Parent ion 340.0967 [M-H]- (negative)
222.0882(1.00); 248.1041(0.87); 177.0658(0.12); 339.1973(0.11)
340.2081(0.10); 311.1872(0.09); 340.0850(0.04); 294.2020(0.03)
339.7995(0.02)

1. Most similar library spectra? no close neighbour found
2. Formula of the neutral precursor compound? C14H19N3O5S
3. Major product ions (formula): 248.1041 C12H14N3O3-, 222.0882 C10H12N3O3-, 177.0658 C9H9N2O2-
4. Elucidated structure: COc1ccc(C(=O)NC(C)C(=O)N2CCS(=O)(=O)CC2)cn1
5. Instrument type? Bruker timsTOF Pro 2
6. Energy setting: stepped 20/40/60 eV
7. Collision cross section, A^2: 197.2
